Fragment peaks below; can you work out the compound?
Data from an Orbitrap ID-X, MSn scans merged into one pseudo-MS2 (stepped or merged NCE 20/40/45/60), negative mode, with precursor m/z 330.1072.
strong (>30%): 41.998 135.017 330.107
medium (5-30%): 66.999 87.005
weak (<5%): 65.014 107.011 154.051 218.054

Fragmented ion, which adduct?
[M-H]-
Predicted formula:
C14H16F3N3O3
Enter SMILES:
O=C(NCC1(C(=O)O)CCC1)c1cc(C(F)(F)F)nn1C1CC1
